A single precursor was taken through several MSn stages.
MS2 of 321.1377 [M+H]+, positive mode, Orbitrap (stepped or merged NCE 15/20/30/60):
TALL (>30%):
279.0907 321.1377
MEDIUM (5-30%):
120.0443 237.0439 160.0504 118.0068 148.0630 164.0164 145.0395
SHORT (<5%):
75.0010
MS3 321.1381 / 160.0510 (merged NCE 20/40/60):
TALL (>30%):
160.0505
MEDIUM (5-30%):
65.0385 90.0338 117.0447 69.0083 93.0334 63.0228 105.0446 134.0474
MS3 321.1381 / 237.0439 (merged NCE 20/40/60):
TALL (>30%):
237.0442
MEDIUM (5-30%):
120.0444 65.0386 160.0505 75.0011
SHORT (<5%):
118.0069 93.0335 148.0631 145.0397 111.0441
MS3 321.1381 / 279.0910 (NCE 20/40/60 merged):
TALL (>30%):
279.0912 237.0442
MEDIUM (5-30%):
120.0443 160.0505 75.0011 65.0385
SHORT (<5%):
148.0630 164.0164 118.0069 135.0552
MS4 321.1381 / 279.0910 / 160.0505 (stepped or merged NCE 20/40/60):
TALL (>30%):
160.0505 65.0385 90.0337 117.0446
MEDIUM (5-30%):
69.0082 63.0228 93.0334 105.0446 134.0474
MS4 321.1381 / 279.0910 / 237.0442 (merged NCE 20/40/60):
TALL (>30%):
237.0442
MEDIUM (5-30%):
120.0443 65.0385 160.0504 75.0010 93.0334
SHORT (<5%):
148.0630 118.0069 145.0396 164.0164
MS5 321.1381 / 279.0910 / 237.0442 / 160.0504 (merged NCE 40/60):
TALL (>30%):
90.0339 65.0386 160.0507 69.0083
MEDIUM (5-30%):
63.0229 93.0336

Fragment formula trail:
C15H21N4O2S+, minus C6H12 gives C9H9N4O2S+
C15H21N4O2S+, minus C3H6 gives C12H15N4O2S+, minus C3H6 gives C9H9N4O2S+
- Identify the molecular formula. C15H20N4O2S
- Proposed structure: CCCSc1n[nH]c(=O)nc1Nc1ccccc1OC(C)C
